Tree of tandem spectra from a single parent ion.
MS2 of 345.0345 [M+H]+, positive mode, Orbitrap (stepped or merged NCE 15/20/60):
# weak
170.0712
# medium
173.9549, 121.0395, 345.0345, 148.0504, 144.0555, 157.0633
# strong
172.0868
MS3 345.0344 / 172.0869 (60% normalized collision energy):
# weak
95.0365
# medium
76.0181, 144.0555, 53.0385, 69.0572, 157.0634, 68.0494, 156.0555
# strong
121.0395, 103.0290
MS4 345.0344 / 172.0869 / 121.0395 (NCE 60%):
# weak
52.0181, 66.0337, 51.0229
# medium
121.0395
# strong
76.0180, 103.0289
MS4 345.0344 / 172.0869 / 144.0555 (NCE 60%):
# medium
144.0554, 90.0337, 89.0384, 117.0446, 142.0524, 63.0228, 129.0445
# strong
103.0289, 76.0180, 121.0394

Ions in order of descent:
C15H14BrN4O+, minus C5H4BrNO gives C10H10N3+, minus C2H4 gives C8H6N3+
Formula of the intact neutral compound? C15H13BrN4O. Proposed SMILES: N#Cc1cccc(N2CCC(Oc3ccncc3Br)C2)n1.
